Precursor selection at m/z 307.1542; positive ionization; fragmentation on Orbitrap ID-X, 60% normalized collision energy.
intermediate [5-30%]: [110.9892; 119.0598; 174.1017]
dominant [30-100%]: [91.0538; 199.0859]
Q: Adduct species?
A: [M+H]+
Q: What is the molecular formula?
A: C18H18N4O
Q: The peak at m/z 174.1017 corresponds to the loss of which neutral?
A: C8H7NO
Q: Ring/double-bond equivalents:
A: 12
Q: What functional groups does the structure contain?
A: ketone; aniline nitrogen; benzene ring
Q: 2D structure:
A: CC(=O)c1nnc(-c2ccc(C)cc2)n1Nc1ccc(C)cc1
